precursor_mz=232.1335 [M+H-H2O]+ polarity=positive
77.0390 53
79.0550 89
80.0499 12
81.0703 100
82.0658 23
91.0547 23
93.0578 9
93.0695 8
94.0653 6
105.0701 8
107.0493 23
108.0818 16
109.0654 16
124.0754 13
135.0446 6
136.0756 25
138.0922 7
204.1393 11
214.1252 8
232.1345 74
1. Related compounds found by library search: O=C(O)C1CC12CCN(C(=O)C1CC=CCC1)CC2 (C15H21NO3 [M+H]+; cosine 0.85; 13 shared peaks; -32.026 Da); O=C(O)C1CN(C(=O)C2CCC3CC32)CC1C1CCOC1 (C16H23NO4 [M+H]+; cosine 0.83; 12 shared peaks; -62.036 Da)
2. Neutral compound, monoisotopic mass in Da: 249.1365
3. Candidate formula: C14H19NO3
4. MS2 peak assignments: 136.0756 C8H10NO+; 108.0818 C7H10N+; 107.0493 C7H7O+; 91.0547 C7H7+; 82.0658 C5H8N+; 81.0703 C6H9+; 79.0550 C6H7+; 77.0390 C6H5+
5. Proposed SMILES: C=C1CC(C)(C(=O)NC2CC2C2CC2C(=O)O)C1
6. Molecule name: (1RS,1'RS&,2RS,2'RS&)-2'-(1-methyl-3-methylidenecyclobutaneamido)-[1,1'-bi(cyclopropane)]-2-carboxylic acid
7. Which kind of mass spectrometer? Bruker timsTOF Pro 2
8. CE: stepped 20/40/60 eV
9. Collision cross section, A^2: 157.8
